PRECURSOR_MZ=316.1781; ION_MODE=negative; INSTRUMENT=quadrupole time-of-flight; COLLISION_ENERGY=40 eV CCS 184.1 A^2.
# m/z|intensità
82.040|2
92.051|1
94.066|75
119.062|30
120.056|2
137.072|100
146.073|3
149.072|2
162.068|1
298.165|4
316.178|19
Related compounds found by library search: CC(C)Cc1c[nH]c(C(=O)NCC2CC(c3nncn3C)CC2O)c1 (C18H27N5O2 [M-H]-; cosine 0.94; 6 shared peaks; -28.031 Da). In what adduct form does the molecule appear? [M-H]-. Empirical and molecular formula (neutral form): C16H23N5O2. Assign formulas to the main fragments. 298.165 C16H20N5O-; 137.072 C7H9N2O-; 119.062 C7H7N2-; 94.066 C6H8N-. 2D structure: Cc1cc(C)c(C(=O)NCC2CC(c3nncn3C)CC2O)[nH]1.
